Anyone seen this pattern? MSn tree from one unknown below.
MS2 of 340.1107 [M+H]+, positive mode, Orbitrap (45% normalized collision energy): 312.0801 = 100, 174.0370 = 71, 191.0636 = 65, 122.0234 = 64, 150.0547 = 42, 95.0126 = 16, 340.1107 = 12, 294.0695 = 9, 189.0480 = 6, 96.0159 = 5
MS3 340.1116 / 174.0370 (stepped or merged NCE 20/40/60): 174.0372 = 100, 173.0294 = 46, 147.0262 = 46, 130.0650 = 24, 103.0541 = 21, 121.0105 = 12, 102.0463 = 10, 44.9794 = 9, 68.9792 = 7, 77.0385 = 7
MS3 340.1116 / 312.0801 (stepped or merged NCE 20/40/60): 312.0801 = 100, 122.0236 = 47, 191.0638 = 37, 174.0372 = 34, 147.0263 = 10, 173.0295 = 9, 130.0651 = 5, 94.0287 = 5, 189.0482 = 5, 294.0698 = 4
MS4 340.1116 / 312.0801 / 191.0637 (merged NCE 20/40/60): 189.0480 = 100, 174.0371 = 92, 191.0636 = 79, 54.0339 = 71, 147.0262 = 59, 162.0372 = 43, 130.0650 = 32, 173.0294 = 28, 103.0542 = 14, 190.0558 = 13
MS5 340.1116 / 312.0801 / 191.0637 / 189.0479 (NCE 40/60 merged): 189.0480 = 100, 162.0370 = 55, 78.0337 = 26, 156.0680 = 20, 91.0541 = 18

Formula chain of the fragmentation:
C18H18N3O2S+, minus C8H10N2O2 gives C10H8NS+
C18H18N3O2S+, minus C2H4 gives C16H14N3O2S+, minus C6H3NO2 gives C10H11N2S+, minus H2 gives C10H9N2S+
1. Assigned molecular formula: C18H17N3O2S
2. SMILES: O=C(NCc1cncc(-c2cccs2)c1)c1ccc(OCC)nc1
